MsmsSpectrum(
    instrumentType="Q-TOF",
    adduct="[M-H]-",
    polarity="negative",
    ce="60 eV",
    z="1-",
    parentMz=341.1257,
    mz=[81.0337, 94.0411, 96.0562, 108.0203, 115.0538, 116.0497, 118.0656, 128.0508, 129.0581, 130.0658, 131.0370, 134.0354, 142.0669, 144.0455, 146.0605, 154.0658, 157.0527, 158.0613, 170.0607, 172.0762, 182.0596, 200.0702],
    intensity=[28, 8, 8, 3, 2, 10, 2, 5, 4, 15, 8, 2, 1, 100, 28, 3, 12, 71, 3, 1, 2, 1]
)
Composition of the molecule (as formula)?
C17H18N4O4
What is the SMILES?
O=C(O)Cn1ccc(NC(=O)CCC2Cc3ccccc3NC2=O)n1
Compound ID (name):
2-{3-[3-(2-oxo-1,2,3,4-tetrahydroquinolin-3-yl)propanamido]-1H-pyrazol-1-yl}acetic acid
